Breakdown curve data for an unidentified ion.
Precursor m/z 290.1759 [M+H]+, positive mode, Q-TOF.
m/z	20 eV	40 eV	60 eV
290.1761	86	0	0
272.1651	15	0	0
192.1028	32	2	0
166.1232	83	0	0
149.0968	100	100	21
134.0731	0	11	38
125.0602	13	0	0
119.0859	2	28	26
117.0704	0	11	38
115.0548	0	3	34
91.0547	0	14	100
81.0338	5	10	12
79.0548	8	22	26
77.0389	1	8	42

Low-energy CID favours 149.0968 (C10H13O+), whereas high-energy CID favours 91.0547 (C7H7+).
Q: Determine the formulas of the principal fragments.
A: 272.1651 C17H22NO2+, 192.1028 C11H14NO2+, 166.1232 C10H16NO+, 149.0968 C10H13O+, 134.0731 C9H10O+, 125.0602 C7H9O2+, 119.0859 C9H11+, 117.0704 C9H9+
Q: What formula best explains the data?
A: C17H23NO3
Q: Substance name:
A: N-[2-(3-methoxy-4-methylphenyl)ethyl]-7-oxabicyclo[2.2.1]heptane-2-carboxamide
Q: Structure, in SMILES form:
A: COc1cc(CCNC(=O)C2CC3CCC2O3)ccc1C
